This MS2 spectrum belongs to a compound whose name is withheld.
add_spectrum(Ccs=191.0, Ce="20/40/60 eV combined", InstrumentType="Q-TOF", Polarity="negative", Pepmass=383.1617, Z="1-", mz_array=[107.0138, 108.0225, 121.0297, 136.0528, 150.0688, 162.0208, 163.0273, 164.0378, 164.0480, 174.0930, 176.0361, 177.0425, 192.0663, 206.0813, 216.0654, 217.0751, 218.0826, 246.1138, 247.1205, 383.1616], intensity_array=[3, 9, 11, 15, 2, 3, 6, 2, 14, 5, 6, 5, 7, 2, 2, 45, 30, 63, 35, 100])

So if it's [M-H]-, the molecule itself is 383.1617 + 1.0073 = 384.1690 Da.
Mass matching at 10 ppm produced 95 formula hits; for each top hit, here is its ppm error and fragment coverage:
C14H24N8O3S -0.6 ppm, 100%
C21H24N2O5 +1.2 ppm, 98%
C18H25FN2O6 -1.8 ppm, 99%
C15H25N6O4P +3.9 ppm, 100%
Rather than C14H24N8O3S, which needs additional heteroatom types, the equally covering C21H24N2O5 is selected (+1.2 ppm, RDBE 11).
Going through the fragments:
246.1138 C14H16NO3-, loss of C7H7NO2
218.0826 C12H12NO3-, loss of C9H11NO2
164.0480 C9H8O3-, loss of C12H15N2O2
136.0528 C8H8O2-, loss of C13H15N2O3
121.0297 C7H5O2-, loss of C14H18N2O3
Bond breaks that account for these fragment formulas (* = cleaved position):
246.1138 *Oc1ccc(C(=O)N2CCC(*)CC2)cc1OCC
164.0480 *Oc1ccc(C(*)=O)cc1OCC
136.0528 *Oc1ccc(*)cc1OCC
Spectrum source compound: CCOc1cc(C(=O)N2CCC(C(=O)O)CC2)ccc1OCc1cccnc1, C21H24N2O5.
